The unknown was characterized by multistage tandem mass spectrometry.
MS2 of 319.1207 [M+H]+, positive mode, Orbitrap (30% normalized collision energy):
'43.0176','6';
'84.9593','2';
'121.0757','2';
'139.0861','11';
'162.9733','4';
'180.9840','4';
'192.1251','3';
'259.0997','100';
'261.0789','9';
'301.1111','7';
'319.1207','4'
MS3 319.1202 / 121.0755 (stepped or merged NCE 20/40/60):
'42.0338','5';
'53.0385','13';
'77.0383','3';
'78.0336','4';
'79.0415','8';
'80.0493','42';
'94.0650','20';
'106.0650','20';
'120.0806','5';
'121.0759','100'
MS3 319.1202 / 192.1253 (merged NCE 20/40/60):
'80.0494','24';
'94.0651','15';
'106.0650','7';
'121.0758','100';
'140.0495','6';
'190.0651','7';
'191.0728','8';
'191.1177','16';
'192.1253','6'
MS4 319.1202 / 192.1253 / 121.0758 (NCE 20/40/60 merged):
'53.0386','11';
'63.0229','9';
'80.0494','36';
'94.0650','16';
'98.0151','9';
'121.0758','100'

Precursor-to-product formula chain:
C17H20ClN2O2+, minus C10H11ClO2 gives C7H9N2+
C17H20ClN2O2+, minus C6H4ClO gives C11H16N2O+, minus C4H7O gives C7H9N2+
Formula	C17H19ClN2O2
Smiles	CC(=O)C1C(c2ccc(Cl)cc2)c2c(n[nH]c2C)CC1(C)O
